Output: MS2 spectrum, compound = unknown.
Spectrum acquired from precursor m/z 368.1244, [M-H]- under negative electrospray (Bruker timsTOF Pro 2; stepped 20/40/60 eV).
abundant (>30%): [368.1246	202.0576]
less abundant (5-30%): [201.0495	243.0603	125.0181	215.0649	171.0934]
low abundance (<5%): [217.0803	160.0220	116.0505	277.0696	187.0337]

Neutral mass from [M-H]-: 368.1244 + 1.0073 = 369.1317 Da.
Formula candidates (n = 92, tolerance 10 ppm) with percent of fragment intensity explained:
C15H23F3NO4P 0.0 ppm, 100%
C14H19F4N3O4 +1.4 ppm, 100%
C20H20FN3OS +1.5 ppm, 100%
C12H19N9O3S -4.0 ppm, 100%
The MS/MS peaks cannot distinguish C20H20FN3OS from C14H19F4N3O4. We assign C20H20FN3OS (+1.5 ppm error, RDBE 12).
Given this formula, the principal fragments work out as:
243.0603 C13H11N2OS-, loss of C7H8FN
215.0649 C12H11N2S-, loss of C8H8FNO
202.0576 C11H10N2S-, loss of C9H9FNO
201.0495 C11H9N2S-, loss of C9H10FNO
125.0181 C5H5N2S-, loss of C15H14FNO
Parts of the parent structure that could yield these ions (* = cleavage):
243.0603 *C(=O)CSc1nc(Cc2ccccc2)c(C)[nH]1
215.0649 *CSc1nc(Cc2ccccc2)c(C)[nH]1
202.0576 *Sc1nc(Cc2ccccc2)c(C)[nH]1
201.0495 *Sc1nc(Cc2ccccc2)c(C)[nH]1
The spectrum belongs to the C20H20FN3OS compound Cc1[nH]c(SCC(=O)NCc2ccccc2F)nc1Cc1ccccc1.
